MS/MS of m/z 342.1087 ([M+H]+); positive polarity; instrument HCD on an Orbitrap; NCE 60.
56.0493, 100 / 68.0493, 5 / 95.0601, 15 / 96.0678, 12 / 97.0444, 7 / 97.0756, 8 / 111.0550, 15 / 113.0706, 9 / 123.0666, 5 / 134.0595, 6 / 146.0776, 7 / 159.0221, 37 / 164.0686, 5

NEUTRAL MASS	341.1021
CANDIDATE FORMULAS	C9H17ClFN7O4 (-0.1 ppm), C10H20F4NO5P (-0.3 ppm), C13H11F4N7 (+0.6 ppm), C12H18F3N3O3S (-2.0 ppm), C14H19ClF3NO3 (+2.5 ppm); 37 CHNOPSFCl formulas within 5 ppm
FORMULA	C12H18F3N3O3S
PRECURSOR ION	C12H19F3N3O3S+
FRAGMENTS	159.0221 C5H7N2O2S+; 146.0776 C7H10F2N+; 97.0756 C5H9N2+; 96.0678 C5H8N2+; 95.0601 C5H7N2+; 68.0493 C4H6N+; 56.0493 C3H6N+
RDBE	4
GROUPS	alcohol; sulfonamide; pyrazole; trifluoromethyl
SMILES	C1CC(O)(C(F)(F)F)CCCN1S(=O)(=O)c1cnn(C)c1C
